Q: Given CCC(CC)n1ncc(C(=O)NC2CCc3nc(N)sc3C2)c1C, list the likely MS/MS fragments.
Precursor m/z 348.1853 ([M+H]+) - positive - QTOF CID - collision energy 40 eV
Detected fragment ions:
94.0662 (3), 109.0403 (100, C5H5N2O+), 111.0272 (8), 126.0379 (2, C6H8NS+), 153.0488 (33, C7H9N2S+), 170.0750 (5, C7H12N3S+), 179.1191 (18, C10H15N2O+)
